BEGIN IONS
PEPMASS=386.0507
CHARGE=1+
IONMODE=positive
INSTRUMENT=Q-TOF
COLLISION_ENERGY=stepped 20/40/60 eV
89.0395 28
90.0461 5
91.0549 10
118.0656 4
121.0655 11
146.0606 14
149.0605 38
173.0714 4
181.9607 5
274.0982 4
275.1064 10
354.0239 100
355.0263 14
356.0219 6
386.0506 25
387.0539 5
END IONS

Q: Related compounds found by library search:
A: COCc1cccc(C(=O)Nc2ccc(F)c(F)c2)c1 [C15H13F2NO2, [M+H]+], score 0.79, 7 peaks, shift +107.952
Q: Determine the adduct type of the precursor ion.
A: [M+H]+
Q: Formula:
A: C18H16BrN3O2
Q: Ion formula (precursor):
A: C18H17BrN3O2+
Q: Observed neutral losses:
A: CH4O (methanol) to 354.0239
Q: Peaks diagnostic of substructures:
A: 91.0549 = benzyl/tropylium
Q: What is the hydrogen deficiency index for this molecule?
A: 12
Q: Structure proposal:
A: C(OC)c1cccc(C(=O)Nc2cnn(-c3ccccc3Br)c2)c1
Q: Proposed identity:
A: N-[1-(2-bromophenyl)-1H-pyrazol-4-yl]-3-(methoxymethyl)benzamide
